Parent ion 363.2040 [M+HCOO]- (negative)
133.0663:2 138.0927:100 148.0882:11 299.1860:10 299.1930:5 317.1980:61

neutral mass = 318.2056
candidate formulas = C17H26N4O2 (+0.7 ppm), C10H26N10S (-1.5 ppm), C14H27FN4O3 (-2.9 ppm), C12H26F4N4O (+4.8 ppm), C16H31ClN2O2 (-5.1 ppm); 14 CHNOPSFCl formulas within 10 ppm
formula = C17H26N4O2
smiles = C1C(C(=O)NCC2CC(c3nncn3C)CC2O)CC12CCC2
name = N-{[(1R,2R,4S)-2-hydroxy-4-(4-methyl-4H-1,2,4-triazol-3-yl)cyclopentyl]methyl}spiro[3.3]heptane-2-carboxamide
instrument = Bruker timsTOF Pro 2
collision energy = 40 eV
ccs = 190.5
